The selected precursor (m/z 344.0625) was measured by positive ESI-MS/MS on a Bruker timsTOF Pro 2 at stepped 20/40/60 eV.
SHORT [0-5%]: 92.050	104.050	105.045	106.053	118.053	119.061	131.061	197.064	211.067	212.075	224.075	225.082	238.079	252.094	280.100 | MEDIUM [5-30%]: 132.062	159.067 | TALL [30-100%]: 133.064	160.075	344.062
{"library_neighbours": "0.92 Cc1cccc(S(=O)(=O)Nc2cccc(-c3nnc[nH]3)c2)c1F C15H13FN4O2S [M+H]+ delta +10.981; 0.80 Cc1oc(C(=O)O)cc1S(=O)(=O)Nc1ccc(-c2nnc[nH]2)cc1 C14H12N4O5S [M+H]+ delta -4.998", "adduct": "[M+H]+", "formula": "C15H10FN5O2S", "smiles": "N#Cc1c(F)cccc1S(=O)(=O)Nc1cccc(-c2nnc[nH]2)c1", "name": "2-cyano-3-fluoro-N-[3-(4H-1,2,4-triazol-3-yl)phenyl]benzene-1-sulfonamide"}
